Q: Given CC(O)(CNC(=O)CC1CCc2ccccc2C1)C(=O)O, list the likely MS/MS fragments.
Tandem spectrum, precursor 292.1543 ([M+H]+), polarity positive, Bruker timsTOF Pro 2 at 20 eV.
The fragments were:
m_z = { 74.060, 120.066, 129.070, 173.096, 246.149, 292.155 };
rel = { 9, 90, 100, 3, 3, 7 };
assignment = ["C3H8NO+", "C4H10NO3+", "C10H9+", "C12H13O+", "C15H20NO2+", "C16H22NO4+"]
